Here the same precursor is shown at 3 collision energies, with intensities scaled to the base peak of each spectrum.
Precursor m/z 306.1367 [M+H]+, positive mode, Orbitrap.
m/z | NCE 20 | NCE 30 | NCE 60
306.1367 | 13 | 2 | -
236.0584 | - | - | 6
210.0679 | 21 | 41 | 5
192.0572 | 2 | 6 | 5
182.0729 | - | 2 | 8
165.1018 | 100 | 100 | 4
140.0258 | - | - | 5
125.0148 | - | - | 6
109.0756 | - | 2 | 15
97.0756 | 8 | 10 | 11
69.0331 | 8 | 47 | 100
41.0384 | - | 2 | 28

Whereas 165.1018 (C9H13N2O+) is the most intense fragment under gentle conditions, 69.0331 (C4H5O+) prevails under harsh ones.
1. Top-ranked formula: C16H20ClN3O
2. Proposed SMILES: Cc1cc(C)n(CC(C)C(=O)Nc2cc(Cl)ccc2C)n1
